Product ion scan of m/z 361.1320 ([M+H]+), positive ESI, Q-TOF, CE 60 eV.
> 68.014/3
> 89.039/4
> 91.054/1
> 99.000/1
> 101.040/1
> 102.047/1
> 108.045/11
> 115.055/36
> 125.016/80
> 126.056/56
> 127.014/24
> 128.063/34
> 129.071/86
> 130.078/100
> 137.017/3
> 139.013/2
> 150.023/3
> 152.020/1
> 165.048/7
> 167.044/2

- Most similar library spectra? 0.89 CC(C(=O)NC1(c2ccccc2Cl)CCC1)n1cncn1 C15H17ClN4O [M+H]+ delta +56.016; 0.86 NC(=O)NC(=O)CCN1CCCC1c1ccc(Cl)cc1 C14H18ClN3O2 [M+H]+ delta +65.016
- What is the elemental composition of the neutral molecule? C19H21ClN2O3
- SMILES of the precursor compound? c1(C(NC(=O)CCn2c(C)cc(O)cc2=O)C2CC2)ccc(Cl)cc1
- What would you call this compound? N-[(4-chlorophenyl)(cyclopropyl)methyl]-3-(4-hydroxy-6-methyl-2-oxo-1,2-dihydropyridin-1-yl)propanamide
